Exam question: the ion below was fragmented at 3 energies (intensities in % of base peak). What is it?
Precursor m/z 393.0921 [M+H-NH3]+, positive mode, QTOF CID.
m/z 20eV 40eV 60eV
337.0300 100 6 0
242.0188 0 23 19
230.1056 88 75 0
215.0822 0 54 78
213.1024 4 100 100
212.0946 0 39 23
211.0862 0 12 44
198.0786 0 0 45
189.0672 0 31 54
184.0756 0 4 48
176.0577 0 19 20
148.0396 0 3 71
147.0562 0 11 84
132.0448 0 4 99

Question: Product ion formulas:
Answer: 211.0862 C13H11N2O+; 184.0756 C12H10NO+; 132.0448 C8H6NO+
Question: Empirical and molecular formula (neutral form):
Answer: C21H19N3O4S
Question: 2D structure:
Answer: NS(=O)(=O)c1cccc(NC(=O)C2CC(=O)N(c3cccc4ccccc34)C2)c1
Question: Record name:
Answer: 1-(naphthalen-1-yl)-5-oxo-N-(3-sulfamoylphenyl)pyrrolidine-3-carboxamide
